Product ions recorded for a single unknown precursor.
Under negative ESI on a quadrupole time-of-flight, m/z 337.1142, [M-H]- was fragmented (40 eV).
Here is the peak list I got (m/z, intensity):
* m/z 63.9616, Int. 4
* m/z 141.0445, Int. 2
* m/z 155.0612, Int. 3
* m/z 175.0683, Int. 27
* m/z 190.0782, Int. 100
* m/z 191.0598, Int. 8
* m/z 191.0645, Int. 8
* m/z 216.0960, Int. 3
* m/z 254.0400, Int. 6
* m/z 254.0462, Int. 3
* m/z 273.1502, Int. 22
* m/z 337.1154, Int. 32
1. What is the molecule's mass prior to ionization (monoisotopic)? 338.1213
2. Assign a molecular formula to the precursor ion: C15H18FN4O2S-
3. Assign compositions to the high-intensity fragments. 254.0400 C10H9FN3O2S-; 191.0645 C10H11N2S-; 175.0683 C10H8FN2-
4. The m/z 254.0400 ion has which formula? C10H9FN3O2S-
5. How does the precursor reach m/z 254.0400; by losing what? C5H9N
6. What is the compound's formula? C15H19FN4O2S
7. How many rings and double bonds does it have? 8
8. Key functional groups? secondary amine; sulfonamide; benzene ring; piperidine; pyrazole; aryl fluoride
9. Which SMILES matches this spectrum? Cc1cnn(-c2ccc(S(=O)(=O)NC3CCCNC3)cc2F)c1
